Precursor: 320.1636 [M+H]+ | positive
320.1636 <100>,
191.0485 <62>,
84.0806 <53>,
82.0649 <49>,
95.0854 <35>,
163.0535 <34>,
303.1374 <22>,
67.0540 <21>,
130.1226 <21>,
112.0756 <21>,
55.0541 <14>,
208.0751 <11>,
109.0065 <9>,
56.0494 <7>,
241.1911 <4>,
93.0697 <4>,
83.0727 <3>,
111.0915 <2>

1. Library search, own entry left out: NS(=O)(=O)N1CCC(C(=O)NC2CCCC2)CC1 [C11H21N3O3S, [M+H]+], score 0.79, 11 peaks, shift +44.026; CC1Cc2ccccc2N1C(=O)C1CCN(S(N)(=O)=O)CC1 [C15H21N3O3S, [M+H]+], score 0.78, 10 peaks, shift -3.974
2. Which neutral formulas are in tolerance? C13H25N3O4S (-0.8 ppm), C11H19F2N7O2 (-1.6 ppm), C12H23FN5O2P (-3.2 ppm), C19H20F3N (+4.8 ppm); 15 CHNOPSFCl formulas within 5 ppm
3. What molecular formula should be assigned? C13H25N3O4S
4. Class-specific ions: 84.0806 = tetrahydropyridinium (piperidine type)
5. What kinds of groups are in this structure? amide; alcohol; sulfonamide; piperidine
6. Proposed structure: NS(=O)(=O)N1CCC(C(=O)NC2CCC(CO)CC2)CC1
7. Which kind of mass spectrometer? Orbitrap ID-X, MSn scans merged into one pseudo-MS2
8. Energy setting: stepped or merged NCE 15/20/40/60
